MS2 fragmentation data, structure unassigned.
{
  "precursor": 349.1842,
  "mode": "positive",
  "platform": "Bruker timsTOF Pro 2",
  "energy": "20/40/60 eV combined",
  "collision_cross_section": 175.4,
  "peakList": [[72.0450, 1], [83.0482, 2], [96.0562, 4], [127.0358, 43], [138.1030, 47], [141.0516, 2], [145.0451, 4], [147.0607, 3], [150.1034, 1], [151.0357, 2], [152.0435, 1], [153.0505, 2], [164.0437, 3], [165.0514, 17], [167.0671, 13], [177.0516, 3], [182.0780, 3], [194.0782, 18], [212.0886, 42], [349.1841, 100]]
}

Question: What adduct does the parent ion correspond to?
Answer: [M+H]+
Question: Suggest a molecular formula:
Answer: C18H22F2N4O
Question: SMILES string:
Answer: OC1CC(c2ccc(F)c(F)c2)N(Cc2nnc3n2CCCCC3)C1
Question: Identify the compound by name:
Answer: 5-(3,4-difluorophenyl)-1-({5H,6H,7H,8H,9H-[1,2,4]triazolo[4,3-a]azepin-3-yl}methyl)pyrrolidin-3-ol
